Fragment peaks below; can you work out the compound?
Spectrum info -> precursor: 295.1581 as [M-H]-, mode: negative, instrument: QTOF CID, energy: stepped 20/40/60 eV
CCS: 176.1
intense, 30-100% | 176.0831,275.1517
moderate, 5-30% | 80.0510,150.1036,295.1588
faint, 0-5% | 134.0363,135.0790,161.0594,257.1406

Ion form [M-H]-; neutral M computed as 295.1581 + 1.0073 = 296.1654.
Tolerance 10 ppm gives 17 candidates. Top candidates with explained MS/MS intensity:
C14H21FN4O2 +1.8 ppm, 99%
C12H26FN2O3P -3.8 ppm, 99%
C13H26ClFN2O2 -4.4 ppm, 92%
Candidate C14H21FN4O2 preferred (+1.8 ppm, RDBE 6); candidates such as C12H26FN2O3P achieve the same coverage only with more heteroatom kinds.
Annotated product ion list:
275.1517 C14H19N4O2-, loss of hydrogen fluoride (FH)
176.0831 C9H10N3O-, loss of C5H10FNO
150.1036 C8H12N3-, loss of C6H8FNO2
80.0510 C5H6N-, loss of C9H14FN3O2
Give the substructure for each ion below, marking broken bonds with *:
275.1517 *C1(CO)CCN(C(=O)Nc2ccc(C(C)(C)C)nn2)C1
176.0831 *C(=O)Nc1ccc(C(C)(C)C)nn1
150.1036 *Nc1ccc(C(C)(C)C)nn1
ID: CC(C)(C)c1ccc(NC(=O)N2CCC(F)(CO)C2)nn1  FORMULA: C14H21FN4O2
